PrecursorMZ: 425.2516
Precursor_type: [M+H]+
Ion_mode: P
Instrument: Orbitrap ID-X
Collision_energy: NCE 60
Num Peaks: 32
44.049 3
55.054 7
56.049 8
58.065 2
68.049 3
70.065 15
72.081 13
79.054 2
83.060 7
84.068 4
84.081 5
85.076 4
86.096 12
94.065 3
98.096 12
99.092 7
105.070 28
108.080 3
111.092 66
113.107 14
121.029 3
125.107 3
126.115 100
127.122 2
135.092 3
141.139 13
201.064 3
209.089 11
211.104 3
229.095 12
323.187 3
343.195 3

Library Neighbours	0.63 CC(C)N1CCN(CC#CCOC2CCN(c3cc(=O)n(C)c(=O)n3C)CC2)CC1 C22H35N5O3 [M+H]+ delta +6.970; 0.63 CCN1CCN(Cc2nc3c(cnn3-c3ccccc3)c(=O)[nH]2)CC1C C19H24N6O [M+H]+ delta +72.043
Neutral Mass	424.2450
Formula	C22H31F3N4O
Rdbe	8
Smiles	c1cc(C(F)(F)F)ncc1N1CCC(OCC#CCN2CCN(C(C)C)CC2)CC1
